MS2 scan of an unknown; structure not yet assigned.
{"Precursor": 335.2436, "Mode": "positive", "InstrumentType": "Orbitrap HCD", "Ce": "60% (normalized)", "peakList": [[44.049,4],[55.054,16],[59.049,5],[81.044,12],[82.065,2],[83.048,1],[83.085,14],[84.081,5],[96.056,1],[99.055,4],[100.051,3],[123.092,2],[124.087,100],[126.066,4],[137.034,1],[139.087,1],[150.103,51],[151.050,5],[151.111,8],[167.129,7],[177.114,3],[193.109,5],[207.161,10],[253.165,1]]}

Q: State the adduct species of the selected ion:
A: [M+H]+
Q: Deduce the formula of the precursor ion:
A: C18H31N4O2+
Q: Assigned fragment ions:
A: 207.161 C11H19N4+, 150.103 C8H12N3+, 124.087 C6H10N3+, 83.085 C6H11+, 55.054 C4H7+
Q: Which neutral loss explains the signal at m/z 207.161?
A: C7H12O2
Q: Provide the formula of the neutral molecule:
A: C18H30N4O2
Q: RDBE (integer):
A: 6
Q: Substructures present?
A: amide
Q: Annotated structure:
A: CCC(OC1CCCCC1)C(=O)NC(C)c1nnc2n1CCCC2
